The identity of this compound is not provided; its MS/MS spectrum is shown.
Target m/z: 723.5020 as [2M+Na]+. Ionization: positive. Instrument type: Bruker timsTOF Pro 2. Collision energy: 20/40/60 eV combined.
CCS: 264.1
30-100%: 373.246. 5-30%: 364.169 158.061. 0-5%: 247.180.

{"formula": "C20H34N2O3", "smiles": "CC(=O)N1CCCCCC1C1CCN(C(=O)CC2(O)CCCC2)CC1"}
